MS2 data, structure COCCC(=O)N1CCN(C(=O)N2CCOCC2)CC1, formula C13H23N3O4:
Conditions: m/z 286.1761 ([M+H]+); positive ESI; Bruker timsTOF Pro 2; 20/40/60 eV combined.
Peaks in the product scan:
above 30% of base peak: 113.072 [C5H9N2O+], 114.055 [C5H8NO2+], 199.108 [C9H15N2O3+], 200.140 [C9H18N3O2+], 286.177 [C13H24N3O4+]. 5-30%: 70.030 [C3H4NO+], 167.082 [C8H11N2O2+], 254.151 [C12H20N3O3+]. below 5%: 70.066 [C4H8N+], 71.062 [C3H7N2+], 85.077 [C4H9N2+], 87.045 [C4H7O2+], 139.051 [C6H7N2O2+].
CCS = 165.2
